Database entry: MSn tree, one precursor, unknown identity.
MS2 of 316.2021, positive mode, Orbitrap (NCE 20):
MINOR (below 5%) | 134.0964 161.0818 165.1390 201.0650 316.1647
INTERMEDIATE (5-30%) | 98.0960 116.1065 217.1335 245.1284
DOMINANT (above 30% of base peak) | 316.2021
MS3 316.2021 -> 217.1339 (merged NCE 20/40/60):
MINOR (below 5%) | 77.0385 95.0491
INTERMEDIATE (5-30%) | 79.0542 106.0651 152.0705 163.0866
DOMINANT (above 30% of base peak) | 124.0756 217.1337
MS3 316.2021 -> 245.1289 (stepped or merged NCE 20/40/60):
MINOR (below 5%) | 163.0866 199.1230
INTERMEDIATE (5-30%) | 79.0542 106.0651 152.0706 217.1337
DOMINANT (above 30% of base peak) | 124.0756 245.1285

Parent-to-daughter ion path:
C18H26N3O2+ -(C5H9NO)-> C13H17N2O+
C18H26N3O2+ -(C4H9N)-> C14H17N2O2+
1. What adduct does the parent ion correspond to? [M+H]+
2. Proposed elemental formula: C18H25N3O2
3. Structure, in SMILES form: CCc1ccnc(C(=O)N2CCC(C(=O)N3CCCC3)CC2)c1
